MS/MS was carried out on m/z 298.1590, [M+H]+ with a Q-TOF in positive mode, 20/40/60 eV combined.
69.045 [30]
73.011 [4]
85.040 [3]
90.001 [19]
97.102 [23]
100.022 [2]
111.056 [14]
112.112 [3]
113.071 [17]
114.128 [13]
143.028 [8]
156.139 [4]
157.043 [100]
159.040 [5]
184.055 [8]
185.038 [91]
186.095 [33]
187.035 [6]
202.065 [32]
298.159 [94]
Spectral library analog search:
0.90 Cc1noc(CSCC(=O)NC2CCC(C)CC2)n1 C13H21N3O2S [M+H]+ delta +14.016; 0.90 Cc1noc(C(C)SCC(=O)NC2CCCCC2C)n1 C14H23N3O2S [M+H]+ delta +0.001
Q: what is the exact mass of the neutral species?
297.1511
Formula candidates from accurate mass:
C12H17F2N7 (+1.3 ppm), C14H23N3O2S (+2.1 ppm), C19H20FNO (-3.9 ppm), C10H23N3O7 (-6.3 ppm), C14H20FN3O3 (+9.6 ppm); 20 CHNOPSFCl formulas within 10 ppm
Give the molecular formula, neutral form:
C14H23N3O2S
Identity:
2-{[1-(3-methyl-1,2,4-oxadiazol-5-yl)ethyl]sulfanyl}-N-(4-methylcyclohexyl)acetamide
Deduced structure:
Cc1noc(C(C)SCC(=O)NC2CCC(C)CC2)n1
